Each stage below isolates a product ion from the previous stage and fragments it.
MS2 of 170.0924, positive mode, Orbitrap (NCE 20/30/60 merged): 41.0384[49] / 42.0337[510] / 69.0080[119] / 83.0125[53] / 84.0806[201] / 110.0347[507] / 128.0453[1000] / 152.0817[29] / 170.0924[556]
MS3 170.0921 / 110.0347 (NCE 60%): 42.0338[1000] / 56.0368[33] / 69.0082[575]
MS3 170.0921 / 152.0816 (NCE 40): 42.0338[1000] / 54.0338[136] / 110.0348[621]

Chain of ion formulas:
C7H12N3O2+, minus C3H8O gives C4H4N3O+
C7H12N3O2+, minus H2O gives C7H10N3O+
1. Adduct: [M+H]+
2. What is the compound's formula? C7H11N3O2
3. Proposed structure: OC(=O)c1nnn(C(C)C)c1C
